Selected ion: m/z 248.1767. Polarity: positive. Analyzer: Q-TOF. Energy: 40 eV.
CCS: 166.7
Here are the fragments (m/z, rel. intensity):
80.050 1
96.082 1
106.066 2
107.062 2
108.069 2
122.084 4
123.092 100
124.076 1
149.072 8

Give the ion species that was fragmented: [M+H]+
Write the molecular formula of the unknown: C14H21N3O
Q: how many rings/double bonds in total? 6
Contained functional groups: urea; pyridine
2D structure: CCC1(CNC(=O)Nc2c(C)cncc2C)CC1
